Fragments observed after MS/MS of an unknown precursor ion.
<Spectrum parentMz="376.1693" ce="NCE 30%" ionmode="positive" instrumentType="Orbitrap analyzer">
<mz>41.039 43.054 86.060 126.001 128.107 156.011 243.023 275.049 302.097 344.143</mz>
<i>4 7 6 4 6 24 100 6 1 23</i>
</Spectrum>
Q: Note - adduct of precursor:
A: [M+H]+
Q: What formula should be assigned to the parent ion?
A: C19H26N3O3S+
Q: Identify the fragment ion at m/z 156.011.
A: C6H6NO2S+
Q: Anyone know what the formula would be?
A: C19H25N3O3S
Q: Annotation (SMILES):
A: CCCN(CCC)C(=O)c1ccc(NC(=O)c2scnc2COC)cc1
